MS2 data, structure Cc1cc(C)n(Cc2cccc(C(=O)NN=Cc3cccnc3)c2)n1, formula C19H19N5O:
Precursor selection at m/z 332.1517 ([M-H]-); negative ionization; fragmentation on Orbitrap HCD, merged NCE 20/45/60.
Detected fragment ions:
ProductMz = 41.9980 95.0608 102.0343 116.0499 118.0292 210.1027 304.1445 332.1507
INTENSITY = 0.23 0.27 0.02 0.05 0.07 0.13 0.08 1.00
ann = [CNO-] [C5H7N2-] [C7H4N-] [C8H6N-] [C7H4NO-] [C13H12N3-] - [C19H18N5O-]
